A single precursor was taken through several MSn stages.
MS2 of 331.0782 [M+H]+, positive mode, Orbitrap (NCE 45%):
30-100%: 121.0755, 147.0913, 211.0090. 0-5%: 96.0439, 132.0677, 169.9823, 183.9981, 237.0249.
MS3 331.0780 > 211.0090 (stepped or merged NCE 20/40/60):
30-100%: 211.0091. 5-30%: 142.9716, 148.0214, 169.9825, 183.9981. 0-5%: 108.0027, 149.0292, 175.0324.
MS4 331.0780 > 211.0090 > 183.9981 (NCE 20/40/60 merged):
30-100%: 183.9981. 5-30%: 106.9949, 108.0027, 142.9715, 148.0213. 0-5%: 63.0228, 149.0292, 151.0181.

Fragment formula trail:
C16H16ClN4S+ -(C7H8N2)-> C9H8ClN2S+ -(CHN)-> C8H7ClNS+
Suggest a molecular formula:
C16H15ClN4S
Enter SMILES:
Clc1cccc2sc(N3CCN(c4ccccn4)CC3)nc12
